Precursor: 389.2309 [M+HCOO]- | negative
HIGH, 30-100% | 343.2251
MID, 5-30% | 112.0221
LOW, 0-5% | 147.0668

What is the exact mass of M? 344.2325
Give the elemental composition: C18H28N6O
Main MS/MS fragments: 343.2251 C18H27N6O-
How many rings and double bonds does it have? 8
Compound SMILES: CCN(CC)CC(=O)NCC1CC(Nc2ncnc3cc(C)[nH]c23)C1
Can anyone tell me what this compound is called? 2-(diethylamino)-N-{[3-({6-methyl-5H-pyrrolo[3,2-d]pyrimidin-4-yl}amino)cyclobutyl]methyl}acetamide
Which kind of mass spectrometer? Orbitrap ID-X
Collision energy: NCE 20
